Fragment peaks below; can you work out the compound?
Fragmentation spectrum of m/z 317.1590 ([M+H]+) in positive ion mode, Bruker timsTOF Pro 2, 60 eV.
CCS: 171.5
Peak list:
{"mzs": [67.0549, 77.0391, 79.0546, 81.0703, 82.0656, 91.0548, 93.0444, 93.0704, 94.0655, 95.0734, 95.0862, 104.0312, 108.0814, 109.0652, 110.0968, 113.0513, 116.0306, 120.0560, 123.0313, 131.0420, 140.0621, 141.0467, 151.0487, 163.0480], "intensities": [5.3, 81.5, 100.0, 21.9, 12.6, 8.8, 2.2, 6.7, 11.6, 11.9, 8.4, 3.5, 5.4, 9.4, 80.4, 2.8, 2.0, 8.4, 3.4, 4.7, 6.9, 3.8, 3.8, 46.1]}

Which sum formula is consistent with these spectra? C14H19F3N4O
Elucidated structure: Cn1ncc(C(F)(F)F)c1CNC(=O)C1NCC12CCCC2
